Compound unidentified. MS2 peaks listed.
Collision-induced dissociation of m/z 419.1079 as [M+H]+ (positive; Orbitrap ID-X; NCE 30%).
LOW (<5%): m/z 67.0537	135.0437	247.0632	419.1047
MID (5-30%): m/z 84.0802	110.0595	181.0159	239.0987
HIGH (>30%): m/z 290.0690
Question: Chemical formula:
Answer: C20H17ClF2N4O2
Question: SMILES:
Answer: O=C(Nc1ccc(F)cc1F)N1CCC(n2cnc3cc(Cl)ccc3c2=O)CC1
Question: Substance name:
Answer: 4-(7-CHLORO-4-OXO-3,4-DIHYDROQUINAZOLIN-3-YL)-N-(2,4-DIFLUOROPHENYL)PIPERIDINE-1-CARBOXAMIDE
